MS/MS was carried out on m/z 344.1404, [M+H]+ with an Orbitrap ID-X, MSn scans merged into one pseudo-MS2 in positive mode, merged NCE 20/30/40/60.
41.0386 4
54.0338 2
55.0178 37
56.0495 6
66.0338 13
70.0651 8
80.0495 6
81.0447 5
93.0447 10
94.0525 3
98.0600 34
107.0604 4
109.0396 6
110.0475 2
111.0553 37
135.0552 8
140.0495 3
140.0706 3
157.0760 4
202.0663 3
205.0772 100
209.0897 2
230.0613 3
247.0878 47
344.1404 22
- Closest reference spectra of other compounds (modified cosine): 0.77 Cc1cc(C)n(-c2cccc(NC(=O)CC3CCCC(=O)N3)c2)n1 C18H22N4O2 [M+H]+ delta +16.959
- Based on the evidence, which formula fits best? C18H18FN3O3
- Assign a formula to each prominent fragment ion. 247.0878 C13H12FN2O2+, 205.0772 C11H10FN2O+, 111.0553 C5H7N2O+, 98.0600 C5H8NO+, 93.0447 C5H5N2+, 70.0651 C4H8N+, 66.0338 C4H4N+, 55.0178 C3H3O+
- Structure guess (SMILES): O=C(CC1CCCC(=O)N1)Nc1ccc(Oc2ccccc2F)nc1
